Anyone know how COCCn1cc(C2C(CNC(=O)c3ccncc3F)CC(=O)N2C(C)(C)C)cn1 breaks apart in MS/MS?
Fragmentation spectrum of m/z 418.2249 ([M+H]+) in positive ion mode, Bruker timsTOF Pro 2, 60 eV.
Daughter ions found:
145.076 100 C9H9N2+
177.103 69 C10H13N2O+
119.061 55 C7H7N2+
165.102 48 C9H13N2O+
118.065 46 C8H8N+
133.076 44 C8H9N2+
147.055 40 C8H7N2O+
124.019 38 C6H3FNO+
